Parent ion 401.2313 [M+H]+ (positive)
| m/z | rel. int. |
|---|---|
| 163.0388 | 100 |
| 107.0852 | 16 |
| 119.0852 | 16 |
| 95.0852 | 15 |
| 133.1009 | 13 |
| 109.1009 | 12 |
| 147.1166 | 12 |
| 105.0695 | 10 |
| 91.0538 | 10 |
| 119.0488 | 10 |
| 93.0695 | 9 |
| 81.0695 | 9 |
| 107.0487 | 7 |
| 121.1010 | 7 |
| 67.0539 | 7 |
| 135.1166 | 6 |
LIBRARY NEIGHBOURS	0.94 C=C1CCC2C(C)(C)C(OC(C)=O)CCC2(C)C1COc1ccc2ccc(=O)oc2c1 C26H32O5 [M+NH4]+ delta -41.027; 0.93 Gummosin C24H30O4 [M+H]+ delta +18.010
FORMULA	C24H32O5
NP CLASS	Shikimates and Phenylpropanoids; Coumarins
SMILES	CC1(O)CCC2C(C)(C)C(O)CCC2(C)C1COc1ccc2ccc(=O)oc2c1
NAME	7-[(2,6-dihydroxy-2,5,5,8a-tetramethyl-3,4,4a,6,7,8-hexahydro-1H-naphthalen-1-yl)methoxy]chromen-2-one
MAIN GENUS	Ferula
INSTRUMENT	Orbitrap ID-X
COLLISION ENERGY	NCE 60
